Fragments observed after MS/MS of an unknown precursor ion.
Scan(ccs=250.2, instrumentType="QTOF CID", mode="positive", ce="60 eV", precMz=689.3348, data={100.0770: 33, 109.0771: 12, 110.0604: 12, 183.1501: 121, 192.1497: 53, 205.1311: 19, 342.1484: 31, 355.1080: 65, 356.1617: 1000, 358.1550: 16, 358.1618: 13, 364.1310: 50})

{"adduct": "[2M+Na]+", "formula": "C14H27N3O4S", "smiles": "CCN(CC)C(=O)N1CCCC(S(=O)(=O)N2CCOCC2)C1"}
